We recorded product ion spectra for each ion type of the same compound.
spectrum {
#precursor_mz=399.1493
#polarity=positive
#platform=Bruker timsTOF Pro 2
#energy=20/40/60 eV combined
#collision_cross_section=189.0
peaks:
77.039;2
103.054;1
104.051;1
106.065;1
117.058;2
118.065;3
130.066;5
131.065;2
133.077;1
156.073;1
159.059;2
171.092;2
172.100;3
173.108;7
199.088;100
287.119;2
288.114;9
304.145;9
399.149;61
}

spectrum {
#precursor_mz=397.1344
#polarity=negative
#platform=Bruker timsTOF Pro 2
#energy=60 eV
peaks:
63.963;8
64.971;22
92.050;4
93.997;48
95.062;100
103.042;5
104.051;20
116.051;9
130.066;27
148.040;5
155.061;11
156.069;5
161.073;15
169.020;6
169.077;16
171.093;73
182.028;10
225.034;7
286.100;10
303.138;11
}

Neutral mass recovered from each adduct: 398.1420 from 399.1493 as [M+H]+; 398.1417 from 397.1344 as [M-H]-.
Question: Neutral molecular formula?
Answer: C20H22N4O3S
Question: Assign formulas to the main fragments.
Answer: from the [M+H]+ precursor, 304.145 C19H18N3O+, 288.114 C18H14N3O+, 199.088 C12H11N2O+, 173.108 C11H13N2+, 118.065 C8H8N+
Question: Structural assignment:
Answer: CNS(=O)(=O)c1cc(NC(=O)c2c(C)nn(-c3ccccc3)c2C)ccc1C
